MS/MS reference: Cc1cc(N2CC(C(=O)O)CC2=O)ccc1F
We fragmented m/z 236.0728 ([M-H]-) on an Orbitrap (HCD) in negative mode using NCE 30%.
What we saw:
mz,intensity,formula
236.072,9,C12H11FNO3-
206.062,9,C11H9FNO2-
192.083,100,C11H11FNO-
124.056,15,C7H7FN-
99.008,76,C4H3O3-
67.018,11,C4H3O-
